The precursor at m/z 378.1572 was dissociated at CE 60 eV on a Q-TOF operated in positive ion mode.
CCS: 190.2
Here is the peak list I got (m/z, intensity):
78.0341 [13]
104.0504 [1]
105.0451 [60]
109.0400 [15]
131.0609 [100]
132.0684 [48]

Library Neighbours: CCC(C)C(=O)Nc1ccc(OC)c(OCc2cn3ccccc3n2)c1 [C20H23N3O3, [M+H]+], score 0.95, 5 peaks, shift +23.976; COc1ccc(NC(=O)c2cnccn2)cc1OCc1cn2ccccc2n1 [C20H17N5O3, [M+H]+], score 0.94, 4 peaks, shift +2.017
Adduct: [M+H]+
Neutral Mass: 377.1488
Formula: C20H19N5O3
Smiles: COc1ccc(NC(=O)c2cnn(C)c2)cc1OCc1cn2ccccc2n1
